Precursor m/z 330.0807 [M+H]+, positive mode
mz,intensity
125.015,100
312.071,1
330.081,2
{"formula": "C17H13ClFN3O", "fragments": "125.015 C7H6Cl+", "groups": "amide, benzene ring, pyrazole, aryl fluoride, aryl chloride", "smiles": "c1cc(Cl)ccc1Cn1ccc(NC(=O)c2cccc(F)c2)n1", "instrument": "Orbitrap ID-X", "collision_energy": "30% (normalized)"}
